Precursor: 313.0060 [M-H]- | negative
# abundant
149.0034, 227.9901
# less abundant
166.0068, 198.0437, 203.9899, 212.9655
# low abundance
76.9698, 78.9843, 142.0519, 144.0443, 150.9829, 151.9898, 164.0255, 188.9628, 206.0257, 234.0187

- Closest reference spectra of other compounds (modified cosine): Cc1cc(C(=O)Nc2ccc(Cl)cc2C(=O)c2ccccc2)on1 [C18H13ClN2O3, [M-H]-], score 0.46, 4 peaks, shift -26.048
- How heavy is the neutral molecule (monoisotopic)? 314.0128
- Formula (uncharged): C12H11ClN2O4S
- Formula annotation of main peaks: 212.9655 C8H4ClNO2S-; 203.9899 C7H7ClNO2S-; 198.0437 C11H6N2O2-; 76.9698 CHO2S-
- Propose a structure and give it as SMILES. Cc1cc(C(=O)Nc2ccc(Cl)c(S(C)(=O)=O)c2)on1
- MS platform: Bruker timsTOF Pro 2
- Collision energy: 40 eV
- CCS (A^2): 169.7
